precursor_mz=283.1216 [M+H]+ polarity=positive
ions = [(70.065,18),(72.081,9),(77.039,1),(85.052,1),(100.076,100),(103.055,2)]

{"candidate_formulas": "C14H19ClN2O2 (+2.9 ppm), C13H19N2O3P (+3.5 ppm), C12H15F5N2 (-4.3 ppm), C8H14N10S (+7.0 ppm), C7H16ClFN8O (+8.4 ppm); 28 CHNOPSFCl formulas within 10 ppm", "formula": "C14H19ClN2O2", "precursor_ion": "C14H20ClN2O2+", "fragments": "100.076 C5H10NO+, 72.081 C4H10N+, 70.065 C4H8N+", "diagnostic_ions": "100.076 = methylene-morpholinium", "name": "N-[2-(4-chlorophenyl)ethyl]-2-(morpholin-4-yl)acetamide", "smiles": "O=C(CN1CCOCC1)NCCc1ccc(Cl)cc1", "instrument": "Bruker timsTOF Pro 2", "collision_energy": "60 eV", "ccs": "161.7"}
